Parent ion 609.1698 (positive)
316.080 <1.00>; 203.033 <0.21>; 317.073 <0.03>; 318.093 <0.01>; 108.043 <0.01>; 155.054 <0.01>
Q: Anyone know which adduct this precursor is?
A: [2M+Na]+
Q: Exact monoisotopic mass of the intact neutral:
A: 293.0899
Q: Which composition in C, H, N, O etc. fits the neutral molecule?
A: C14H15NO6
Q: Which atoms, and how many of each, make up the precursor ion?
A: C28H30N2NaO12+
Q: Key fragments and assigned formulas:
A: 316.080 C14H15NNaO6+
Q: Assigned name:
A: 4-[2-(1,3-dioxaindan-5-yl)acetyl]morpholine-3-carboxylic acid
Q: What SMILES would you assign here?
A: O=C(O)C1COCCN1C(=O)Cc1ccc2c(c1)OCO2
Q: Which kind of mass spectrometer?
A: Bruker timsTOF Pro 2
Q: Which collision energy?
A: 40 eV
Q: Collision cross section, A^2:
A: 221.7
